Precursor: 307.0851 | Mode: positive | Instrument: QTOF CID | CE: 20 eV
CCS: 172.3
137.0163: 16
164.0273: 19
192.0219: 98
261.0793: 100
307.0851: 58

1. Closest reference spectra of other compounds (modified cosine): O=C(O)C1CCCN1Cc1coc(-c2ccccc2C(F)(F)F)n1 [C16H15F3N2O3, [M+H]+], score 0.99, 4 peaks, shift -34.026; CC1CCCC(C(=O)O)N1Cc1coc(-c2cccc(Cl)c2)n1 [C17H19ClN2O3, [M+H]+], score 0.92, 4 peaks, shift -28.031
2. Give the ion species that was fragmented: [M+H]+
3. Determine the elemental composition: C15H15ClN2O3
4. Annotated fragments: 261.0793 C14H14ClN2O+, 192.0219 C10H7ClNO+, 164.0273 C9H7ClN+
5. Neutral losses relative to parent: CH2O2 (formic acid (or H2O + CO)) to 261.0793
6. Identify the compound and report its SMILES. O=C(O)C1CCCN1Cc1coc(-c2cccc(Cl)c2)n1
7. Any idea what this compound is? (2R)-1-{[2-(3-chlorophenyl)-1,3-oxazol-4-yl]methyl}pyrrolidine-2-carboxylic acid
